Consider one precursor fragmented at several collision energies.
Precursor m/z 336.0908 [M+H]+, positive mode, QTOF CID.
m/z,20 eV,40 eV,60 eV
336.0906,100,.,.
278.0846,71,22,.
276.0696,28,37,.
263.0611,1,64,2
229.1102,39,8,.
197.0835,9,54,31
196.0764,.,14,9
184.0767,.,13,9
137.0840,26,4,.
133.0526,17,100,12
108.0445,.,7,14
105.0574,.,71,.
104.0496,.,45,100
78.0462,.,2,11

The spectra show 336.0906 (C16H18NO5S+) as the strongest signal at low energy, with 104.0496 (C7H6N+) taking its place at high energy.
Peak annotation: 278.0846 C14H16NO3S+; 276.0696 C14H14NO3S+; 263.0611 C13H13NO3S+; 196.0764 C13H10NO+; 184.0767 C12H10NO+; 137.0840 C8H11NO+; 133.0526 C8H7NO+; 108.0445 C6H6NO+. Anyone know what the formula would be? C16H17NO5S. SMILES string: COCC(=O)Nc1ccc(Oc2ccc(S(C)(=O)=O)cc2)cc1.
